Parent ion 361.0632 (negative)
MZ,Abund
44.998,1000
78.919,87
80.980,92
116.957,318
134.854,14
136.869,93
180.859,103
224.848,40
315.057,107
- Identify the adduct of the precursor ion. [M+HCOO]-
- Formula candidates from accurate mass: C13H17ClN2O3S (+0.5 ppm), C12H17N2O4PS (+1.1 ppm), C9H15F6O3P (-4.1 ppm); 41 CHNOPSFCl formulas within 5 ppm
- Assigned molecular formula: C13H17ClN2O3S
- Can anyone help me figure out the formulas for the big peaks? 315.057 C13H16ClN2O3S-
- Write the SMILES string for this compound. c1cc(OC2CCN(S(=O)(=O)C3CC3)CC2)c(Cl)cn1
- MS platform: Orbitrap ID-X, MSn scans merged into one pseudo-MS2
- Energy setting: merged NCE 15/20/40/60
